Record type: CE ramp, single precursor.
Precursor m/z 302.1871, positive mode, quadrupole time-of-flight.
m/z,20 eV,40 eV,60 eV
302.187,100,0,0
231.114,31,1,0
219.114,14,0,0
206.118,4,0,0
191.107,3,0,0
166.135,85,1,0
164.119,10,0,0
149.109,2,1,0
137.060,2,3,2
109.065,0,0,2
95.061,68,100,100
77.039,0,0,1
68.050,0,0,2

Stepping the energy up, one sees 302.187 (C17H24N3O2+) lose its lead to 95.061 (C5H7N2+).
{"adduct": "[M+H]+", "formula": "C17H23N3O2", "smiles": "COc1ccc2c(c1)OC(C)(C)CN(Cc1cn(C)cn1)C2"}
